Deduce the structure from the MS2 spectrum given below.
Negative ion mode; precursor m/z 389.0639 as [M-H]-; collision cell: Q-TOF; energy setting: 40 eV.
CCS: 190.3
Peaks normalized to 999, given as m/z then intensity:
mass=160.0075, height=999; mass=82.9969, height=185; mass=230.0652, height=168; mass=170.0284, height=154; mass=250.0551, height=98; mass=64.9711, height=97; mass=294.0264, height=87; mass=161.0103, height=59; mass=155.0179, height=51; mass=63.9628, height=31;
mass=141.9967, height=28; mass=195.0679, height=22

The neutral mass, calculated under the [M-H]- assumption, is 389.0639 + 1.0073 = 390.0712 Da.
We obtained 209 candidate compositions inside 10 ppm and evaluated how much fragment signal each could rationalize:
C16H12F2N6O2S +0.3 ppm, 100%
C12H17F3N2O7S +0.8 ppm, 100%
C18H18N2O4S2 +1.0 ppm, 100%
C15H19FN2O5S2 -2.0 ppm, 100%
Fragment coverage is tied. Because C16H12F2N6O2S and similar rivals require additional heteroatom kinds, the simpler C18H18N2O4S2 is chosen (+1.0 ppm; RDBE 11).
Here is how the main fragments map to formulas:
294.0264 C13H12NO3S2-, loss of C5H5NO
250.0551 C12H12NO3S-, loss of C6H5NOS
230.0652 C13H12NOS-, loss of C5H5NO3S
170.0284 C7H8NO2S-, loss of C11H9NO2S
160.0075 C5H6NO3S-, loss of C13H11NOS
155.0179 C7H7O2S-, loss of C11H10N2O2S
82.9969 C4H3S-, loss of C14H14N2O4S
64.9711 HO2S-, loss of C18H16N2O2S
63.9628 O2S-, loss of C18H17N2O2S
Fragments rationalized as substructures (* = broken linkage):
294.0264 *S(=O)(=O)c1ccc(C)c(C(=O)NCc2cccs2)c1
250.0551 *c1cc(S(=O)(=O)NCc2ccco2)ccc1C
230.0652 *c1ccc(C)c(C(=O)NCc2cccs2)c1
170.0284 *NS(=O)(=O)c1ccc(C)c(*)c1
Pretty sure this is C(NC(=O)c1cc(S(=O)(=O)NCc2ccco2)ccc1C)c1cccs1 - formula checks out as C18H18N2O4S2.
